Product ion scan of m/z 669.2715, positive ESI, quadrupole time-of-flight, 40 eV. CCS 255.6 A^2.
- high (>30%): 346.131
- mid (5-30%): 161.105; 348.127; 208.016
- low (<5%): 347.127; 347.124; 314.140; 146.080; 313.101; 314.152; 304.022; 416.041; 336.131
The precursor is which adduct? [2M+Na]+. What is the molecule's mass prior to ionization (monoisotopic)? 323.1416. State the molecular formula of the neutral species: C14H21N5O2S. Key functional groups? sulfonamide, pyrazole, pyrimidine. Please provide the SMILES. CCc1nn(C)c(CC)c1S(=O)(=O)Nc1nc(C)cc(C)n1.
